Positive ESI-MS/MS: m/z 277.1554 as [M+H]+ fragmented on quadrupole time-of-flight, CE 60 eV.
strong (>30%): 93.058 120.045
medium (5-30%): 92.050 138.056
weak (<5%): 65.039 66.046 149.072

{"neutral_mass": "276.1474", "precursor_ion": "C15H21N2O3+", "fragments": "149.072 C8H9N2O+; 138.056 C7H8NO2+; 120.045 C7H6NO+; 93.058 C6H7N+; 92.050 C6H6N+", "formula": "C15H20N2O3", "rdbe": "7", "groups": "carboxylic acid, amide, pyridine", "smiles": "O=C(O)CN(C(=O)Cc1cccnc1)C1CCCCC1"}
